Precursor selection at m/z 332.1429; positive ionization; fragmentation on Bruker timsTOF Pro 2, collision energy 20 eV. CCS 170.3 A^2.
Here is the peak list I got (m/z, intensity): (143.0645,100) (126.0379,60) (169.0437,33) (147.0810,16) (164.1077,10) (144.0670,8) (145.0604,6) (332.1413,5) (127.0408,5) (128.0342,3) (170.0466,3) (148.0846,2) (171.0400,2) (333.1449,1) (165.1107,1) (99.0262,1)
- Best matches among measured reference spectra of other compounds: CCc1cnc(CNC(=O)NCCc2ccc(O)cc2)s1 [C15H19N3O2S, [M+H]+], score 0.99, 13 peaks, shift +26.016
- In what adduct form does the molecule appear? [M+H]+
- Neutral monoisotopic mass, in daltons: 331.1354
- Identify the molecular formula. C17H21N3O2S
- Precursor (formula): C17H22N3O2S+
- Neutral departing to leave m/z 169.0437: C10H13NO
- In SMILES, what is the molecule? CCc1cnc(CNC(=O)NCCc2ccc3c(c2)CCO3)s1
